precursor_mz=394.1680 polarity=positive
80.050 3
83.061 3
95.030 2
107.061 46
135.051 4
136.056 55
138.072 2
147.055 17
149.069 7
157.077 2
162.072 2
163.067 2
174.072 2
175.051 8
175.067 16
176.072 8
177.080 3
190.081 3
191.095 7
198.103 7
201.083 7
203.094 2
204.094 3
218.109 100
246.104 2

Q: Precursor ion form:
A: [M+H]+
Q: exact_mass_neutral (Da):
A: 393.1601
Q: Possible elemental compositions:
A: C21H20FN5O2 (+1.6 ppm), C15H30F3NO3S2 (-3.0 ppm), C16H18F3N9 (-7.6 ppm), C13H28FNO11 (-10.0 ppm); 101 CHNOPSFCl formulas within 10 ppm
Q: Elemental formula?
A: C21H20FN5O2
Q: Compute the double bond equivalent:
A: 14
Q: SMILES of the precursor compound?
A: COc1ccc(-c2noc(C(C)Nc3cnn(-c4ccccc4F)c3C)n2)cc1
Q: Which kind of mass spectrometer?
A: Bruker timsTOF Pro 2
Q: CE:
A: 40 eV
Q: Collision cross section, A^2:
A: 198.9
